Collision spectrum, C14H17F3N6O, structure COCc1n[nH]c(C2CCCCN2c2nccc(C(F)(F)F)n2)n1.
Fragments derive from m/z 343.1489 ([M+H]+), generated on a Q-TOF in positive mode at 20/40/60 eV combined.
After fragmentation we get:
147.0175 47 C5H2F3N2+
176.0442 176 C6H5F3N3+
202.0597 253 C8H7F3N3+
216.0754 100 C9H9F3N3+
230.0911 999 C10H11F3N3+
242.0909 77
283.1175 88
343.1491 314 C14H18F3N6O+
CCS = 172.9
